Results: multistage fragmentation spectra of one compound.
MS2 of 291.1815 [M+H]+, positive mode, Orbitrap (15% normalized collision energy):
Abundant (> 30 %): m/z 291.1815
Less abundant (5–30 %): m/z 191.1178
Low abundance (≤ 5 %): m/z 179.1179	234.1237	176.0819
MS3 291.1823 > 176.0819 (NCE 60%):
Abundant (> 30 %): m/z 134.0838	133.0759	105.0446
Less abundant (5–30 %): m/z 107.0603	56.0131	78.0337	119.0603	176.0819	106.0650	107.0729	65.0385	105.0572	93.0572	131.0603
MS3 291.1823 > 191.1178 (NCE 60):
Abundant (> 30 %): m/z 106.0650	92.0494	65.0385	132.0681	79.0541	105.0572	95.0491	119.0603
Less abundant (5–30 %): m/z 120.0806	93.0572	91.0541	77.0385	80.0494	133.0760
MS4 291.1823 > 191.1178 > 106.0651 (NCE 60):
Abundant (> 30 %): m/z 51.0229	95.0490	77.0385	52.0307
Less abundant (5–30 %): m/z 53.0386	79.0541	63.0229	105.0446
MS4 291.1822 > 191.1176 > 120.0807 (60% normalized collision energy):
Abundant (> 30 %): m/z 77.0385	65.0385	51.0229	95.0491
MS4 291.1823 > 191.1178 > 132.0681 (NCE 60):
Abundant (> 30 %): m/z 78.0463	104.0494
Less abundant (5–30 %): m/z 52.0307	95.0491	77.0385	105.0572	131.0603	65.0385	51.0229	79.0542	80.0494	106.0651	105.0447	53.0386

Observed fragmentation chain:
C15H23N4O2+ -(C6H13NO)-> C9H10N3O+
C15H23N4O2+ -(C4H8N2O)-> C11H15N2O+ -(C3H7O)-> C8H8N2+
1. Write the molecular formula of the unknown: C15H22N4O2
2. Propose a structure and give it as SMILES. CC1CN(c2ccc(CNC(=O)NC3CC3)cn2)CCO1
